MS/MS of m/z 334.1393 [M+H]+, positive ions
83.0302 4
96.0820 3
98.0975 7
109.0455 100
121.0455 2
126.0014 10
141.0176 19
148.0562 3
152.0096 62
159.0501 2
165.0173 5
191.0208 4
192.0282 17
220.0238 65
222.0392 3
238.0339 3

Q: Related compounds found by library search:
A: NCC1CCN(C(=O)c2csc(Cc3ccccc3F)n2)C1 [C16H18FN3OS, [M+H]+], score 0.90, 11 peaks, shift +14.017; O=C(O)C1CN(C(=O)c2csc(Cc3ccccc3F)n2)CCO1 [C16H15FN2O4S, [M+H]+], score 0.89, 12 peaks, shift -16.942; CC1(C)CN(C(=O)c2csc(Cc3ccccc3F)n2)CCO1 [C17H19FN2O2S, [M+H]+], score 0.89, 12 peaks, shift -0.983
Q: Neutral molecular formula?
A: C17H20FN3OS
Q: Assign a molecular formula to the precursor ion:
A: C17H21FN3OS+
Q: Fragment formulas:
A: 220.0238 C11H7FNOS+; 192.0282 C10H7FNS+; 109.0455 C7H6F+
Q: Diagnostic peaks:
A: 109.0455 = fluorobenzyl
Q: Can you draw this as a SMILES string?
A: O=C(NCC1CCCNC1)c1csc(Cc2ccc(F)cc2)n1
Q: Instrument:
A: Bruker timsTOF Pro 2
Q: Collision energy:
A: 60 eV
Q: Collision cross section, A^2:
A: 187.0
